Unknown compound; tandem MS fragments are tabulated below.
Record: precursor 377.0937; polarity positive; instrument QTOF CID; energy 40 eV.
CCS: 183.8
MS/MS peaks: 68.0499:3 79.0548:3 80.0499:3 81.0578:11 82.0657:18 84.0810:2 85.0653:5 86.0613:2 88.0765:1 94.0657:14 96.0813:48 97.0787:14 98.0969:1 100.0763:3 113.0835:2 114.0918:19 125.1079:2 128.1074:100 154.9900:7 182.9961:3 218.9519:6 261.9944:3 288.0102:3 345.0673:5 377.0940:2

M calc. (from [M+H]+): 377.0937 - 1.0073 = 376.0864 Da
163 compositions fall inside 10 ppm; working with C15H21ClN2O5S (+1.2 ppm; RDBE 6).
Explained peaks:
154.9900 C7H4ClO2+, loss of C8H18N2O3S
128.1074 C7H14NO+, loss of C8H8ClNO4S
114.0918 C6H12NO+, loss of C9H10ClNO4S
96.0813 C6H10N+, loss of C9H12ClNO5S
94.0657 C6H8N+, loss of C9H14ClNO5S
82.0657 C5H8N+, loss of C10H14ClNO5S
81.0578 C5H7N+, loss of C10H15ClNO5S
Fragment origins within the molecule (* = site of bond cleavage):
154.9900 *c1ccc(C(=O)O)c(Cl)c1
128.1074 *CC1CC(OC)CN1C
114.0918 *C1CC(OC)CN1C
96.0813 *CC1CC(*)CN1C
Note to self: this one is COC1CC(CN(C)S(=O)(=O)c2ccc(C(=O)O)c(Cl)c2)N(C)C1, C15H21ClN2O5S.
Note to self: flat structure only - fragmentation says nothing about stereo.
